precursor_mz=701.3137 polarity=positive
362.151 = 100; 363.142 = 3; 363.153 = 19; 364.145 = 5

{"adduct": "[2M+Na]+", "formula": "C16H25N3O3S", "instrument": "Bruker timsTOF Pro 2", "collision_energy": "40 eV", "ccs": "267.3"}
